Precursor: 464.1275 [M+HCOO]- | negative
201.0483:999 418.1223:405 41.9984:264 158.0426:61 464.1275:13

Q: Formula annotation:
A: C20H19F2N3O5
Q: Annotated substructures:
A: lactam; urea; benzene ring
Q: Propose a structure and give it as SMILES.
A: O=C1CC(NC(=O)Nc2ccc(OC(F)F)cc2)CN1c1ccc2c(c1)OCCO2
Q: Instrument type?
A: Orbitrap ID-X
Q: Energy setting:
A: NCE 15%
